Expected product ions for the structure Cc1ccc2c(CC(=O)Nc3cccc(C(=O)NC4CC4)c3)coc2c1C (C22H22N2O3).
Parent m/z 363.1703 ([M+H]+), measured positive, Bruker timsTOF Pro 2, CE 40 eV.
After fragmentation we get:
m/z,intensity
90.034,0.09
118.029,0.18
146.024,1.00
159.081,0.04
207.105,0.06
208.112,0.03
235.099,0.04
250.123,0.11
263.095,0.03
306.112,0.02
Collision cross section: 199.9
